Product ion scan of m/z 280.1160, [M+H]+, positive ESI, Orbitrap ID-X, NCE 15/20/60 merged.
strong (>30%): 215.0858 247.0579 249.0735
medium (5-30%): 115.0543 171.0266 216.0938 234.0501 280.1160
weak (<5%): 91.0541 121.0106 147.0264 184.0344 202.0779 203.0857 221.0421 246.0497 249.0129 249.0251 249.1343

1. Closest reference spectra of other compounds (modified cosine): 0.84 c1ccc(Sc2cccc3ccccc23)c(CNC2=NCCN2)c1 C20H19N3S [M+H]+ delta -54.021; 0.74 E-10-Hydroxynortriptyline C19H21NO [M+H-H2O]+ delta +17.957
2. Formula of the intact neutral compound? C18H17NS
3. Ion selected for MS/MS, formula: C18H18NS+
4. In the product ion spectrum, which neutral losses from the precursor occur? CH5N (methylamine) to 249.0735
5. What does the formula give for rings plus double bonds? 11
6. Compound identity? IFN alpha-IFNAR-IN-1
7. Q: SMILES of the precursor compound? c1ccc(Sc2cccc3ccccc23)c(CNC)c1
